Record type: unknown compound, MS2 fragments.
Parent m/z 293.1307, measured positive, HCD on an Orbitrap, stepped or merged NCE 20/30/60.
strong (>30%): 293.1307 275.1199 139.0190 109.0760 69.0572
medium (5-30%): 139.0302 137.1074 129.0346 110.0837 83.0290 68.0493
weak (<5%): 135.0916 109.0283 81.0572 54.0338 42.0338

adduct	[M+H]+
formula	C15H17FN2O3
smiles	Cc1n[nH]c(C)c1CCCOc1cc(C(=O)O)ccc1F
name	Acoramidis
